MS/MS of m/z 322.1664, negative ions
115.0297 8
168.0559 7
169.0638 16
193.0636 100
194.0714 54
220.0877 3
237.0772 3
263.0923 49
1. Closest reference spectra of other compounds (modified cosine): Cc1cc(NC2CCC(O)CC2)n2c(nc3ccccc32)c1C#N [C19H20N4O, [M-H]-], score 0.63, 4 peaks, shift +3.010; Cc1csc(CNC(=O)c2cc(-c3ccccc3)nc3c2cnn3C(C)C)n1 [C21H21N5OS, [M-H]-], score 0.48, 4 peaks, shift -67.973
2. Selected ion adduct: [M-H]-
3. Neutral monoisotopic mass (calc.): 323.1746
4. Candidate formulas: C18H21N5O (-2.9 ppm), C12H26ClN5O3 (+3.9 ppm), C11H26N5O4P (+4.4 ppm), C15H30FNOS2 (-5.0 ppm); 12 CHNOPSFCl formulas within 5 ppm
5. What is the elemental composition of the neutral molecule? C18H21N5O
6. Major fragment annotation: 263.0923 C15H11N4O-; 194.0714 C12H8N3-; 193.0636 C12H7N3-
7. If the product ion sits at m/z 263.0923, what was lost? C3H9N
8. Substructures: amide; tertiary amine; benzene ring; pyridine; imidazole
9. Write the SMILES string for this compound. CC(CN(C)C)NC(=O)c1cccc2[nH]c(-c3ccncc3)nc12
10. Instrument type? Orbitrap ID-X
11. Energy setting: NCE 60
